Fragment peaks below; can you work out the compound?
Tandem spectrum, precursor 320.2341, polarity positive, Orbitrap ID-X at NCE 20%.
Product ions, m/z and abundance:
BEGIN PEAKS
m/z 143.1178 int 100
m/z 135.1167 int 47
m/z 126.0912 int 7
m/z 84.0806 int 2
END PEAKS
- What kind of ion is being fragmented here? [M+H]+
- What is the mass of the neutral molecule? 319.2260
- Determine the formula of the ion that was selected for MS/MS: C18H30N3O2+
- Provide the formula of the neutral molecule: C18H29N3O2
- Compound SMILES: CC(=O)N1CCC(NC(=O)NC23CC4CC(CC(C4)C2)C3)CC1
